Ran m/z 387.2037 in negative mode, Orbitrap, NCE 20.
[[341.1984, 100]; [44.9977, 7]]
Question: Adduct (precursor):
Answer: [M+HCOO]-
Question: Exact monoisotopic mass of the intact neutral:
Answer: 342.2056
Question: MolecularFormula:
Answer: C19H26N4O2
Question: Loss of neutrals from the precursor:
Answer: CH2O2 (formic acid from the adduct) to 341.1984
Question: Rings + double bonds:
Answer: 9
Question: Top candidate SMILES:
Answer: CC(=O)N(C)C1CCN(C(=O)NCCc2cccc3[nH]ccc23)CC1
